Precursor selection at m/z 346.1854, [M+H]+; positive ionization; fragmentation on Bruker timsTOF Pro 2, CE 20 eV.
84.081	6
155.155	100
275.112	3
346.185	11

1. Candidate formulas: C11H28ClN5O5 (+0.7 ppm), C15H22F3N5O (+1.4 ppm), C12H23F4N5O2 (-1.9 ppm); 39 CHNOPSFCl formulas within 10 ppm
2. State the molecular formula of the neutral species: C15H22F3N5O
3. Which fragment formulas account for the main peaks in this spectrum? 155.155 C9H19N2+; 84.081 C5H10N+
4. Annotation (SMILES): O=C(Nc1ccn(CC(F)(F)F)n1)N1CCCC1CN1CCCC1
